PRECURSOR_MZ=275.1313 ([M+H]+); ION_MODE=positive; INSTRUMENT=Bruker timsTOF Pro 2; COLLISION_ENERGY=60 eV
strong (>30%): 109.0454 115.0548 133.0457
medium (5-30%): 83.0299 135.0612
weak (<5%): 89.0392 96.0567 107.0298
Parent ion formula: C14H16FN4O+
Structurally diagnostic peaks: 109.0454 = fluorobenzyl
Based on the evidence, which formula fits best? C14H15FN4O
Unsaturation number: 9
Groups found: amide, benzene ring, aryl fluoride
Connectivity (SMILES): n1[nH]cnc1C(C)NC(=O)C1(c2ccccc2F)CC1
